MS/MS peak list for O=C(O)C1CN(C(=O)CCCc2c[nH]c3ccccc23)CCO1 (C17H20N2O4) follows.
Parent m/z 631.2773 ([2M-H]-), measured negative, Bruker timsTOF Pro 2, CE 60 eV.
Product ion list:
above 30% of base peak: [315.1366 / 227.1199 / 130.0507]
5-30%: [202.0867]
